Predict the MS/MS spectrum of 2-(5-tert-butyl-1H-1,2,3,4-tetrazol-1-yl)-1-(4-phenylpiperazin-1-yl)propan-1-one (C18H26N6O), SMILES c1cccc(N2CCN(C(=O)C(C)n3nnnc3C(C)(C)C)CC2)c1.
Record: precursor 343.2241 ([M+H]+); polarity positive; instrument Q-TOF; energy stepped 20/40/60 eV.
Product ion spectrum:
m/z 104.050 intensidad 16 = C7H6N+
m/z 106.066 intensidad 18 = C7H8N+
m/z 120.082 intensidad 19 = C8H10N+
m/z 132.082 intensidad 30 = C9H10N+
m/z 160.100 intensidad 20 = C10H12N2+
m/z 161.108 intensidad 81 = C10H13N2+
m/z 163.124 intensidad 19 = C10H15N2+
m/z 188.119 intensidad 26
m/z 217.134 intensidad 34 = C13H17N2O+
m/z 231.161 intensidad 100
m/z 259.156 intensidad 40
m/z 343.224 intensidad 31 = C18H27N6O+
CCS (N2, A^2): 179.0
